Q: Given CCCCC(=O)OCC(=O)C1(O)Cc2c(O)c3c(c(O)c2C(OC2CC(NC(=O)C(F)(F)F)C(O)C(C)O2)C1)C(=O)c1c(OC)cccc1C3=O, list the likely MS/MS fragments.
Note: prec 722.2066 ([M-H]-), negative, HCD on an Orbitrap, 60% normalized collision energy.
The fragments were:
mass/charge: 75.008, 101.060, 112.001, 292.036, 293.044, 294.052, 304.036, 305.044, 306.052, 307.060, 320.031, 321.039, 333.039, 334.047, 335.054, 361.033
Int.: 18, 64, 33, 93, 35, 27, 21, 43, 40, 23, 66, 100, 33, 36, 48, 16
